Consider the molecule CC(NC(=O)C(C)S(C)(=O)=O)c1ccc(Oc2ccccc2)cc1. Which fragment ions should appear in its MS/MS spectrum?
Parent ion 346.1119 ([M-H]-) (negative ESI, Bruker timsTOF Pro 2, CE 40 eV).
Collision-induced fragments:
> 30 %: 78.987 [CH3O2S-] 91.994 [C2H4O2S-] 107.018 [C3H7O2S-]. 5–30 %: 63.964 [O2S-]. ≤ 5 %: 73.984 [C2H2OS-].
